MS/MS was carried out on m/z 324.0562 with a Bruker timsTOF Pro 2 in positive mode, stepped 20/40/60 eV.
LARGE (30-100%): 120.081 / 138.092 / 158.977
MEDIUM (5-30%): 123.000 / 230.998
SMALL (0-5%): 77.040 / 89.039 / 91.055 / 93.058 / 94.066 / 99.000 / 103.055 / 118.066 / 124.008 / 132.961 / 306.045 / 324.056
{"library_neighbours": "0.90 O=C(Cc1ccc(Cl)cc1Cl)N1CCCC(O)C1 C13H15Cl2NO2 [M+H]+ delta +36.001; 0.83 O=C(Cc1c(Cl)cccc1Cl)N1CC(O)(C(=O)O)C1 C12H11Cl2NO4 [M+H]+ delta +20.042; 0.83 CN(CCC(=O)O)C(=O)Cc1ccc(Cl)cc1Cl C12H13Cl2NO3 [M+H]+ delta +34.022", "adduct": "[M+H]+", "neutral_mass": "323.0480", "formula": "C16H15Cl2NO2", "fragments": "230.998 C10H9Cl2O2+; 158.977 C7H5Cl2+; 138.092 C8H12NO+; 123.000 C7H4Cl+; 120.081 C8H10N+", "smiles": "O=C(Cc1c(Cl)cccc1Cl)N(CCO)c1ccccc1"}
